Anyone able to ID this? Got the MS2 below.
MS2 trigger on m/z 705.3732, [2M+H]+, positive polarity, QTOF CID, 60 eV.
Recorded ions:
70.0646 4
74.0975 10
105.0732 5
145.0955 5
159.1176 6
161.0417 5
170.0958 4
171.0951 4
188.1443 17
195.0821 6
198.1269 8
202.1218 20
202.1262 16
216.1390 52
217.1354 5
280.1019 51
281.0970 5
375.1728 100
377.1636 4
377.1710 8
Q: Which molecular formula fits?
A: C18H28N2O3S
Q: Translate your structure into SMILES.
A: CCN(CC)S(=O)(=O)CC(=O)N1CCCC1Cc1ccc(C)cc1
Q: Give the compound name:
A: N,N-diethyl-2-{2-[(4-methylphenyl)methyl]pyrrolidin-1-yl}-2-oxoethane-1-sulfonamide
